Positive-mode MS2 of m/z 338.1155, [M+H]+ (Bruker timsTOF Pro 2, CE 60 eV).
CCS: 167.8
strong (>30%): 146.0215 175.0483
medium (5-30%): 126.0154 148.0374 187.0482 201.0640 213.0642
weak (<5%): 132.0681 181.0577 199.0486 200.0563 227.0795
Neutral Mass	337.1072
Precursor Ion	C13H19F3N3O2S+
Fragments	213.0642 C10H8F3N2+, 201.0640 C9H8F3N2+, 187.0482 C8H6F3N2+, 181.0577 C9H7F2N2+, 175.0483 C7H6F3N2+, 148.0374 C6H5F3N+, 146.0215 C6H3F3N+, 126.0154 C6H2F2N+
Formula	C13H18F3N3O2S
Rdbe	5
Groups	aniline nitrogen; sulfonamide; pyridine; piperidine; trifluoromethyl
Smiles	CN(C1CCN(c2cc(C(F)(F)F)ccn2)CC1)S(C)(=O)=O
